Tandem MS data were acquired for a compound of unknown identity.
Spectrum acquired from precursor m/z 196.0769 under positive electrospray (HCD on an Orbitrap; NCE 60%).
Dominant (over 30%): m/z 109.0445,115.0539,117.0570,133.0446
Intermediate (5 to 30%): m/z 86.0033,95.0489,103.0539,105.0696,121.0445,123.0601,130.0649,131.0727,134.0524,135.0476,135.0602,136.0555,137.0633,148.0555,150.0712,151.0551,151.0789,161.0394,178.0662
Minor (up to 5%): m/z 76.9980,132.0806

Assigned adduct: [M+H]+. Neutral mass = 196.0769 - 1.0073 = 195.0696 Da.
Only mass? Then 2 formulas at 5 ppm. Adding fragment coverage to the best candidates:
C10H10FNO2 +0.3 ppm, 96%
C5H11ClFN5 +4.7 ppm, 38%
m/z 133.0446 -> C9H6F+ (from C10H10FNO2); no match within C5H11ClFN5.
Of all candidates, C10H10FNO2 explains the product ions best (+0.3 ppm, RDBE 6).
So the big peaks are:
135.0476 C8H6FN+, loss of C2H5O2
133.0446 C9H6F+, loss of CH5NO2
130.0649 C9H8N+, loss of CH3FO2
117.0570 C8H7N+, loss of C2H4FO2
115.0539 C9H7+, loss of CH4FNO2
109.0445 C7H6F+, loss of C3H5NO2; fluorobenzyl
103.0539 C8H7+, loss of C2H4FNO2
Structure: O=C(O)c1cc(F)cc2c1CNCC2 (C10H10FNO2).
